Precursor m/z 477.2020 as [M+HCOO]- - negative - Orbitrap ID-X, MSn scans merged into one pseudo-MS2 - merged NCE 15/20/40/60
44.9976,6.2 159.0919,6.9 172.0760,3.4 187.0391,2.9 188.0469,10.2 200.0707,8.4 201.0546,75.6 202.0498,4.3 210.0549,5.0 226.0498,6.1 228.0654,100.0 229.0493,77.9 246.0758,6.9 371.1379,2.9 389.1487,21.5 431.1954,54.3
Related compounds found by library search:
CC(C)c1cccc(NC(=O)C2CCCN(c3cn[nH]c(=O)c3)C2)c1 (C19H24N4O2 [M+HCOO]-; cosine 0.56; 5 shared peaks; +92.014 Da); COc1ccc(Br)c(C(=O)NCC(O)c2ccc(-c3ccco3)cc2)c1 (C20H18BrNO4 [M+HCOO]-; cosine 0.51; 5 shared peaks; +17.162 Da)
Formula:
C26H28N2O4
What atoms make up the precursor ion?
C27H29N2O6-
Annotated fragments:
431.1954 C26H27N2O4-, 389.1487 C23H21N2O4-, 229.0493 C13H9O4-, 228.0654 C13H10NO3-, 201.0546 C12H9O3-
What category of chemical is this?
Coumarins and derivatives
Canonical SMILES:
Cc1cc(=O)oc2cc(OC(C)C)c(CCC(=O)NCCc3c[nH]c4ccccc34)cc12
Name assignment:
N-[2-(1H-indol-3-yl)ethyl]-3-[4-methyl-2-oxo-7-(propan-2-yloxy)-2H-chromen-6-yl]propanamide
